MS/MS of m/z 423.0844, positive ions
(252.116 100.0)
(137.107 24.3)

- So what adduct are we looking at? [M+H]+
- Molecular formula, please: C18H23BrN4OS
- Candidate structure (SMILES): CCn1c(SCC(=O)Nc2ccc(Br)cc2)nnc1C1CCCCC1
- Instrument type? Orbitrap ID-X
- Energy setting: 45% (normalized)
